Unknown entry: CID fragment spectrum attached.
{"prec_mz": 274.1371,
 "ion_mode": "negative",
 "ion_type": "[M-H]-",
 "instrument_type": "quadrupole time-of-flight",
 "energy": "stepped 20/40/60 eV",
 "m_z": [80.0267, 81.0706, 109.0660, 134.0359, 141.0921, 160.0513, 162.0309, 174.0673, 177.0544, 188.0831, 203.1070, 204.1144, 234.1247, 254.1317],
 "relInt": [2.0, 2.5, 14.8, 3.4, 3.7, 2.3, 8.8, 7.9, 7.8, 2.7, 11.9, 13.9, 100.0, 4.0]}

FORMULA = C12H19F2N3O2
SMILES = CCC(C)C(OC)C(=O)Nc1c(C(F)F)n[nH]c1C
